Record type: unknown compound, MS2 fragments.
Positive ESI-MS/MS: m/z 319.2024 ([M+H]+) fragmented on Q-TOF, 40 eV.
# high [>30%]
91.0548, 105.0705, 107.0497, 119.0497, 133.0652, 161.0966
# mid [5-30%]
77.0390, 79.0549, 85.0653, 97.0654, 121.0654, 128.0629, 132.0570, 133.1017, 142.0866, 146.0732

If [M+H]+ is correct, the neutral compound is 319.2024 - 1.0073 = 318.1951 Da.
17 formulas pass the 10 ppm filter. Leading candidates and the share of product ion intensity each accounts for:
C18H26N2O3 +2.5 ppm, 100%
C12H27N6O2P +5.7 ppm, 57%
C11H23FN8O2 +7.3 ppm, 57%
Fragment-based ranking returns C18H26N2O3; error = +2.5 ppm, RDBE = 7.
Main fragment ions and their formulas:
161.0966 C11H13O+, loss of C7H14N2O2
146.0732 C10H10O+, loss of C8H17N2O2
142.0866 C7H12NO2+, loss of C11H15NO
133.0652 C9H9O+, loss of C9H18N2O2
119.0497 C8H7O+, loss of C10H20N2O2
107.0497 C7H7O+, loss of C11H20N2O2
105.0705 C8H9+, loss of C10H18N2O3
97.0654 C6H9O+, loss of C12H18N2O2
91.0548 C7H7+, loss of C11H20N2O3; benzyl/tropylium
The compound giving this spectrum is 4-(aminomethyl)-N-[(2-cyclobutoxyphenyl)methyl]oxane-4-carboxamide, C18H26N2O3, SMILES NCC1(C(=O)NCc2ccccc2OC2CCC2)CCOCC1.
